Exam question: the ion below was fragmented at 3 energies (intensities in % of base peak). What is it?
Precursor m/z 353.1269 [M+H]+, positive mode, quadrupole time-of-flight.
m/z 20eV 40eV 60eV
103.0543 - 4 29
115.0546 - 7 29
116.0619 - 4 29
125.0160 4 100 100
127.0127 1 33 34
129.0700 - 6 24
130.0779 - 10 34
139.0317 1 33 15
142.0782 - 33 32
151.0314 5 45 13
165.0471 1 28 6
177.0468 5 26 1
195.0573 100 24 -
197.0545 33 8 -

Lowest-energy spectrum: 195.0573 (C11H12ClO+) on top. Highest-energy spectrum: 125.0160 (C7H6Cl+) on top.
{"fragments": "195.0573 C11H12ClO+, 177.0468 C11H10Cl+, 165.0471 C10H10Cl+, 151.0314 C9H8Cl+, 142.0782 C11H10+, 139.0317 C8H8Cl+, 130.0779 C10H10+, 129.0700 C10H9+", "formula": "C17H21ClN2O4", "smiles": "C1(C(N)=O)CN(C(=O)C2(c3ccccc3Cl)CCOCC2)CCO1"}
